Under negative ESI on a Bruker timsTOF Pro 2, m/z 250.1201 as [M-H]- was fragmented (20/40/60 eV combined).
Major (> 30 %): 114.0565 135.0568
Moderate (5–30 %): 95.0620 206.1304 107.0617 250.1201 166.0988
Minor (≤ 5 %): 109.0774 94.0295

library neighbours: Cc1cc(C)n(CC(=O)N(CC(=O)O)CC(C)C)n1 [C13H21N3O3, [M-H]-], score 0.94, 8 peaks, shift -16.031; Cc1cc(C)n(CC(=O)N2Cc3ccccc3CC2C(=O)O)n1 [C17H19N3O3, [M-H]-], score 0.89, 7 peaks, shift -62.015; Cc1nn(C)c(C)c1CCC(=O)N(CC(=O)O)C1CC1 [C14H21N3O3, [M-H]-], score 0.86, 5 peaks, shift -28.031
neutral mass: 251.1270
candidate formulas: C12H17N3O3 (+1.5 ppm), C10H19F2N3S (+2.4 ppm), C10H22NO4P (-5.1 ppm), C11H22ClNO3 (-5.8 ppm); 9 CHNOPSFCl formulas within 10 ppm
formula: C12H17N3O3
fragments: 135.0568 C7H7N2O-; 114.0565 C5H8NO2-; 95.0620 C5H7N2-
smiles: O=C(Cn1nc(C)cc1C)N(CC(=O)O)C1CC1
name: 2-[N-cyclopropyl-2-(3,5-dimethyl-1H-pyrazol-1-yl)acetamido]acetic acid
